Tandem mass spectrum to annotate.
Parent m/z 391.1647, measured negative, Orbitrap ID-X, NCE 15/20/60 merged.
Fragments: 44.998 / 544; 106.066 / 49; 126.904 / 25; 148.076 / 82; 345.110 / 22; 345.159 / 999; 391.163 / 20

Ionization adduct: [M+HCOO]-. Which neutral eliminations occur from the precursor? CH2O2 (formic acid from the adduct) to 345.159. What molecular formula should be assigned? C22H22N2O2. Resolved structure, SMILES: CC(=O)Nc1ccc(C)c(C(=O)NC(C)c2cccc3ccccc23)c1. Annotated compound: PLpro inhibitor.
